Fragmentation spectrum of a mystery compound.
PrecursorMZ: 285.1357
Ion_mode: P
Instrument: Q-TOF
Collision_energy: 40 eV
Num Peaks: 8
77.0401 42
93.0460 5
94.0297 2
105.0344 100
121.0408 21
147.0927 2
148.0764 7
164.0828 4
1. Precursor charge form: [M+H]+
2. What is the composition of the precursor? C15H17N4O2+
3. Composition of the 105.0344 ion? C7H5O+
4. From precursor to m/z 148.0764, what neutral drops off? C6H7N3O
5. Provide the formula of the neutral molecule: C15H16N4O2
6. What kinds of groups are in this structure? amide, benzene ring, pyrimidine
7. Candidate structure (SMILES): c1ccccc1C(=O)NCCNC(=O)c1cncnc1C
